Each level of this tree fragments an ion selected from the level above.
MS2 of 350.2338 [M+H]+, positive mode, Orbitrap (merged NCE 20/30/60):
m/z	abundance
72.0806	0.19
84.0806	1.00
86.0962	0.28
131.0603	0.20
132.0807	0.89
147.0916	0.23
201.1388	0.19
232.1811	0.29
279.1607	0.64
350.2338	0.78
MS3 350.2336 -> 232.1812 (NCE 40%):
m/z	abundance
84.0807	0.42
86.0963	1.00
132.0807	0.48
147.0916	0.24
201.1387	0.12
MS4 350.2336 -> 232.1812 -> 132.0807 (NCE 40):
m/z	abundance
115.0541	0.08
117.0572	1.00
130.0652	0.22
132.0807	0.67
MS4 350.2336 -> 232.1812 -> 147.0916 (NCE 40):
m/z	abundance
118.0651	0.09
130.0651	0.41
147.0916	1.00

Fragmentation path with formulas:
C21H28N5+ -(C7H6N2)-> C14H22N3+ -(C5H12N2)-> C9H10N+
C21H28N5+ -(C7H6N2)-> C14H22N3+ -(C5H11N)-> C9H11N2+
formula: C21H27N5
class: Organoheterocyclic compounds > Quinolines and derivatives > Aminoquinolines and derivatives
smiles: c1ccnc2c1CCCC2N(CCCCN)Cc1nc2ccccc2[nH]1
